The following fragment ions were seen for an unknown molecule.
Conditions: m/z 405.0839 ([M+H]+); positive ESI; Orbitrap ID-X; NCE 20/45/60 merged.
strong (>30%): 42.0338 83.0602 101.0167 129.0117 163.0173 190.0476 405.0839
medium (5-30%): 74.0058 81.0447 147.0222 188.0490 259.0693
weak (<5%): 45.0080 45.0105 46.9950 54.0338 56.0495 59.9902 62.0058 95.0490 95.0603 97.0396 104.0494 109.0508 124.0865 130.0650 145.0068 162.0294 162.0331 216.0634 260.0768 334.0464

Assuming [M+H]+, what neutral mass results? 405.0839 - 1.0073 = 404.0766 Da.
Candidates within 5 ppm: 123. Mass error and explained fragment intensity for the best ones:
C15H15F3N4O4S 0.0 ppm, 100%
C13H17F5N4OS2 +0.6 ppm, 100%
C13H12N10O4S +0.6 ppm, 100%
C11H20ClF2N6O2PS +0.9 ppm, 100%
Coverage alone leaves C15H15F3N4O4S and C13H12N10O4S tied. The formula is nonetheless C15H15F3N4O4S (0.0 ppm, RDBE 9).
Product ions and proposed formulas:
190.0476 C8H7F3NO+, loss of C7H9N3O3S
188.0490 C6H10N3O2S+, loss of C9H6F3NO2
163.0173 C4H7N2O3S+, loss of C11H9F3N2O
129.0117 C4H5N2OS+, loss of C11H11F3N2O3
101.0167 C3H5N2S+, loss of C12H11F3N2O4
83.0602 C4H7N2+, loss of C11H9F3N2O4S
42.0338 C2H4N+, loss of C13H12F3N3O4S
These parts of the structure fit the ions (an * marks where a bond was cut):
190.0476 *CN(*)c1cccc(OC(F)(F)F)c1
188.0490 *CC(*)NS(=O)(=O)c1cn(C)cn1
163.0173 *N1CCC(NS(*)(=O)=O)C1=O
83.0602 *c1cn(C)cn1
Structure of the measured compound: 1-methyl-N-{2-oxo-1-[3-(trifluoromethoxy)phenyl]pyrrolidin-3-yl}-1H-imidazole-4-sulfonamide, C15H15F3N4O4S, FC(F)(F)Oc1cccc(N2CCC(NS(=O)(=O)c3cn(C)cn3)C2=O)c1.
